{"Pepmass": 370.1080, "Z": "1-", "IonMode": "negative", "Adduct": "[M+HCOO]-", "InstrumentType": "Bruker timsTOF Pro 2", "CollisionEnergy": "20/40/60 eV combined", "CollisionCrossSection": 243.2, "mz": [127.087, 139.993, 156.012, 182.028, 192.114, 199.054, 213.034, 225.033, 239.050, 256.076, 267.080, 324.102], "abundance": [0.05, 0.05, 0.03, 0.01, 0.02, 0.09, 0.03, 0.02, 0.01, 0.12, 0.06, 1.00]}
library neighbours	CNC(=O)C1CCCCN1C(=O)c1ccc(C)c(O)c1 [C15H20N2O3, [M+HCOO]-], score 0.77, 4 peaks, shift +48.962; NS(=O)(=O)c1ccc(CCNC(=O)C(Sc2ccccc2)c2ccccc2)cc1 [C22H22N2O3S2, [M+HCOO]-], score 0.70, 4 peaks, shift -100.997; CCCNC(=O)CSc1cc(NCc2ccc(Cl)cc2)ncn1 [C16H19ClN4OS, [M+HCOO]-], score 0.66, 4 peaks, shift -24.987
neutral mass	325.1096
candidate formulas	C14H19N3O4S (+0.5 ppm), C13H24ClNO4S (-5.1 ppm), C13H22F2NO2PS (+6.5 ppm), C10H19N3O9 (-7.2 ppm); 57 CHNOPSFCl formulas within 10 ppm
formula	C14H19N3O4S
fragments	324.102 C14H18N3O4S-, 267.080 C12H15N2O3S-, 256.076 C10H14N3O3S-, 213.034 C8H9N2O3S-, 199.054 C8H11N2O2S-, 127.087 C6H11N2O-
smiles	CNC(=O)c1ccc(S(=O)(=O)N2CCNC(=O)CC2C)cc1
name	N-methyl-4-[(7-methyl-5-oxo-1,4-diazepan-1-yl)sulfonyl]benzamide
